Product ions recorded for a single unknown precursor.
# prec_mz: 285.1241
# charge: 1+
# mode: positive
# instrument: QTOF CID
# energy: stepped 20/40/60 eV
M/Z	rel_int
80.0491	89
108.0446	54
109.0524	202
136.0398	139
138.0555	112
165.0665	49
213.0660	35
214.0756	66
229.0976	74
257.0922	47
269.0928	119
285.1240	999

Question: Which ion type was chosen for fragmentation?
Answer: [M+H]+
Question: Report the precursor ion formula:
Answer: C16H17N2O3+
Question: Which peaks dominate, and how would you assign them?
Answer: 269.0928 C15H13N2O3+; 138.0555 C7H8NO2+; 136.0398 C7H6NO2+; 109.0524 C6H7NO+; 80.0491 C5H6N+
Question: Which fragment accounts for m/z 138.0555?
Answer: C7H8NO2+
Question: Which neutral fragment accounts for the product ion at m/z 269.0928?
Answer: CH4
Question: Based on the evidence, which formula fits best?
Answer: C16H16N2O3
Question: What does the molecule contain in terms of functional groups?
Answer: amide; benzene ring; pyridine
Question: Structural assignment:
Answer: Cc1ccc2c(c1)OCCN2C(=O)c1ccc(=O)n(C)c1
Question: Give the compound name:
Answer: 1-methyl-5-(7-methyl-3,4-dihydro-2H-1,4-benzoxazine-4-carbonyl)-1,2-dihydropyridin-2-one
